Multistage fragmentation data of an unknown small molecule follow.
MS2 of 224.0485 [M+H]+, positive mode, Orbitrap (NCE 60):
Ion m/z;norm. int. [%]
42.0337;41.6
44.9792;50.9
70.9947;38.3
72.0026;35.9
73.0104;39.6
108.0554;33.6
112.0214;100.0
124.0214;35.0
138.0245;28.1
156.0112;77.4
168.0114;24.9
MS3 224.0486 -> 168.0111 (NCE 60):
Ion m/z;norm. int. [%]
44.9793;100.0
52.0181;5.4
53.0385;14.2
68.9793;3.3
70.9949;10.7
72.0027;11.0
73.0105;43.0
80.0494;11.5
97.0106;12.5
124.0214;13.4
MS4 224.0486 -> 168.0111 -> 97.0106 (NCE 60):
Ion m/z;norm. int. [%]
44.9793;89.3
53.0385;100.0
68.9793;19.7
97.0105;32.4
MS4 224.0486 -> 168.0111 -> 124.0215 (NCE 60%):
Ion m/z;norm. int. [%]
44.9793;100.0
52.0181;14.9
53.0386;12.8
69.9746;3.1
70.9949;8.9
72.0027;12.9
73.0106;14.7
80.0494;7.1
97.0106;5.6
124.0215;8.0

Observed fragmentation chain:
C9H10N3O2S+ -(C2H4N2)-> C7H6NO2S+ -(CO2)-> C6H6NS+
What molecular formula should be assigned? C9H9N3O2S. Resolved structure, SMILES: Cc1nc(-c2cnn(C)c2)sc1C(=O)O.
